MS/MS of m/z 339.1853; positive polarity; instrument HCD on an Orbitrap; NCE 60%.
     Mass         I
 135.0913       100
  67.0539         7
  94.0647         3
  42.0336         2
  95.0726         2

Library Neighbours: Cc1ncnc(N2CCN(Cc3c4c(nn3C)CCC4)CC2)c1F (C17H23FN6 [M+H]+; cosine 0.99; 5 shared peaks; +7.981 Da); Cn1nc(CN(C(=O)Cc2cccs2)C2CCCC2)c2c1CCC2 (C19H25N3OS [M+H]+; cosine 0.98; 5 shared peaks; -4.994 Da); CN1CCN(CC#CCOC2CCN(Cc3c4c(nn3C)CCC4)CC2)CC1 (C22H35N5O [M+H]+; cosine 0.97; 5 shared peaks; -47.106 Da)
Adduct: [M+H]+
Candidate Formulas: C16H26N4O2S (+1.1 ppm), C15H28ClFN2O3 (+2.3 ppm), C15H31ClN2O2S (-4.3 ppm); 17 CHNOPSFCl formulas within 5 ppm
Formula: C16H26N4O2S
Fragments: 135.0913 C8H11N2+, 94.0647 C6H8N+, 67.0539 C5H7+
Smiles: Cn1nc2c(c1CN1CCCN(S(=O)(=O)C3CC3)CC1)CCC2
